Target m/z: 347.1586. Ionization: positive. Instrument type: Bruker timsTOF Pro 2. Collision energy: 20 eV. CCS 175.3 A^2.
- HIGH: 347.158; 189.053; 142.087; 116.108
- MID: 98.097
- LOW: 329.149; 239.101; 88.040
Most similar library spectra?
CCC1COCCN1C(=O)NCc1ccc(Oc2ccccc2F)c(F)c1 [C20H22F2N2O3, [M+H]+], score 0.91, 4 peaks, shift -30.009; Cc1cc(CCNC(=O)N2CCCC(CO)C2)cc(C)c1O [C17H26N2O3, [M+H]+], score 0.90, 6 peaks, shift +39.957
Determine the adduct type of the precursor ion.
[M+H]+
Neutral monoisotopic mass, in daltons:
346.1504
Formula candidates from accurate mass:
C16H21F3N2O3 (+2.6 ppm), C10H26N4O7S (-2.6 ppm), C19H26N2S2 (-7.0 ppm); 67 CHNOPSFCl formulas within 10 ppm
Proposed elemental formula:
C16H21F3N2O3
Elemental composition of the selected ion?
C16H22F3N2O3+
Major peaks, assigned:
189.053 C9H8F3O+; 142.087 C7H12NO2+; 116.108 C6H14NO+; 98.097 C6H12N+
Molecule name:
3-(hydroxymethyl)-N-[2,2,2-trifluoro-1-(4-methoxyphenyl)ethyl]piperidine-1-carboxamide
Write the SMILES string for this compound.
COc1ccc(C(NC(=O)N2CCCC(CO)C2)C(F)(F)F)cc1
